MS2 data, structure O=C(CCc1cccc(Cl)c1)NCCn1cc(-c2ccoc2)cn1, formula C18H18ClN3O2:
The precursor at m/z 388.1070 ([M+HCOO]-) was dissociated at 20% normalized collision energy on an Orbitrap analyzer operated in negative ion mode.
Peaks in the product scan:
44.998:999 133.040:59[C7H5N2O-] 342.101:211[C18H17ClN3O2-]
